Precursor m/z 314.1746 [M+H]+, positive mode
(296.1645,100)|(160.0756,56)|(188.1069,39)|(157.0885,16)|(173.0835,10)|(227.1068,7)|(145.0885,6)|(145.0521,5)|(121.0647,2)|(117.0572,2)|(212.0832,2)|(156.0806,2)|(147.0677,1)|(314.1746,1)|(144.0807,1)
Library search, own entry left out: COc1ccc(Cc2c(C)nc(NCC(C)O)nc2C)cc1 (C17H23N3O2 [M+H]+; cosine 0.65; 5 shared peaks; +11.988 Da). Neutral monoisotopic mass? 313.1678. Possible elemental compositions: C17H25F2NS (-0.8 ppm), C19H23NO3 (-1.5 ppm), C14H26F3NOS (-4.5 ppm), C13H29Cl2N3O (-4.6 ppm); 15 CHNOPSFCl formulas within 5 ppm. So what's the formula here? C19H23NO3. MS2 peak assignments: 296.1645 C19H22NO2+, 188.1069 C12H14NO+, 173.0835 C11H11NO+, 160.0756 C10H10NO+, 157.0885 C11H11N+. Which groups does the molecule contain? alcohol; methoxy; secondary amine; benzene ring; pyrrolidine. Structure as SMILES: COc1ccc(C(O)(c2ccc(OC)cc2)C2CCCN2)cc1. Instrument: Orbitrap ID-X. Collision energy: merged NCE 15/20/60.
